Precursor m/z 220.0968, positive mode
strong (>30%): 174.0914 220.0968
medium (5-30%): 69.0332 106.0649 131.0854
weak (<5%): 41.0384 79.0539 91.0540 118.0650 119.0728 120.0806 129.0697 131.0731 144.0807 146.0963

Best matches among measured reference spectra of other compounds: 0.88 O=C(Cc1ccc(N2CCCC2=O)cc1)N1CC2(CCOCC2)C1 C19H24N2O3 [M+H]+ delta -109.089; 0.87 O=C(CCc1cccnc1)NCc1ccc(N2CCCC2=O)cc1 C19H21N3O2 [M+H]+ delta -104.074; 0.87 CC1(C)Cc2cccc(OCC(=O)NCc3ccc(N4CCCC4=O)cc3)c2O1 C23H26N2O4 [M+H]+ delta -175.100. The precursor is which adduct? [M+H]+. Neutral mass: 219.0895. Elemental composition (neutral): C12H13NO3. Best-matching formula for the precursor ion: C12H14NO3+. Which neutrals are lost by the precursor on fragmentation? CH2O2 (formic acid (or H2O + CO)) to 174.0914. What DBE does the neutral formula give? 7. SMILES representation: c1(N2CCCC2=O)ccc(CC(=O)O)cc1. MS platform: Orbitrap ID-X. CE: stepped or merged NCE 15/20/30/60.
